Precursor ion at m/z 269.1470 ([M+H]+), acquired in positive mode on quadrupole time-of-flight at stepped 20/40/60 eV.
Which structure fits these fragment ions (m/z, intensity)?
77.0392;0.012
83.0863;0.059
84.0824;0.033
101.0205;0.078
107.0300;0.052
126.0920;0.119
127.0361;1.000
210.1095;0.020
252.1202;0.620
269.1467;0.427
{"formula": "C14H18F2N2O", "smiles": "NC1CCC(CC(=O)NCc2ccc(F)c(F)c2)C1"}
